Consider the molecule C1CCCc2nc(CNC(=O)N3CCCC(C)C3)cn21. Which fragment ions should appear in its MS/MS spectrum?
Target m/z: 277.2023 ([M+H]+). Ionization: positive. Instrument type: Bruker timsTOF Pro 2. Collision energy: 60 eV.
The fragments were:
x 80.0498 height 3
x 81.0452 height 2
x 82.0654 height 2
x 91.0551 height 3
x 93.0582 height 3
x 94.0534 height 11
x 94.0653 height 3
x 107.0613 height 10
x 108.0815 height 5
x 118.0662 height 6
x 119.0624 height 3
x 120.0692 height 12
x 133.0774 height 2
x 135.0927 height 100
CCS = 171.0
